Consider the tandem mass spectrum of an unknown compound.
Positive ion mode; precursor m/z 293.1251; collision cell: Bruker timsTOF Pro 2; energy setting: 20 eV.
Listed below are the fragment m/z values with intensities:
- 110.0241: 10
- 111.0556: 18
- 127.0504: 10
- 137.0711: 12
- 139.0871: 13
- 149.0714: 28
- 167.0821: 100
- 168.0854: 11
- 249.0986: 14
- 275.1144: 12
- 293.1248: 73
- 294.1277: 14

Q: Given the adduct [M+H]+, what is the neutral mass? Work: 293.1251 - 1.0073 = 292.1178 Da.
Tolerance 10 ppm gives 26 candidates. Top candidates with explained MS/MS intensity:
C13H16N4O4 +2.3 ppm, 94%
C8H17ClN8O2 +5.2 ppm, 78%
C12H19F2N2O2P +8.9 ppm, 79%
Scoring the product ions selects C13H16N4O4 (mass error +2.3 ppm, RDBE 8).
Interpretation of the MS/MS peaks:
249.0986 C11H13N4O3+, loss of C2H4O
167.0821 C8H11N2O2+, loss of C5H6N2O2
149.0714 C8H9N2O+, loss of C5H8N2O3
139.0871 C7H11N2O+, loss of C6H6N2O3
111.0556 C5H7N2O+, loss of C8H10N2O3
Substructures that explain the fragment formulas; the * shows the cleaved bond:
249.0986 *C(NC(=O)c1nocc1C)C(*)Oc1cnn(C)c1
167.0821 *C1COCC1Oc1cnn(C)c1
111.0556 *C(*)Oc1cnn(C)c1
Correct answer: n1occ(C)c1C(=O)NC1COCC1Oc1cnn(C)c1 with formula C13H16N4O4
